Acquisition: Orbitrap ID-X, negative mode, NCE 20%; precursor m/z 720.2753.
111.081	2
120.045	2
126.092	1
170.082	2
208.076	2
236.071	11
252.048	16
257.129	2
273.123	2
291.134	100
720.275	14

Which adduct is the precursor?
[M-H]-
Write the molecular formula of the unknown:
C41H43N3O7S
Fragment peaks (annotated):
291.134 C15H19N2O4-; 252.048 C15H10NOS-
Ring/double-bond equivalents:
22
Class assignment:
Organoheterocyclic compounds > Azoles > Oxazoles
Compound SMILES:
O=C(CCCCCCC(=O)Nc1ccc(C2OC(CSc3nc(-c4ccccc4)c(-c4ccccc4)o3)CC(c3ccc(CO)cc3)O2)cc1)NO
What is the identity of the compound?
Tubacin
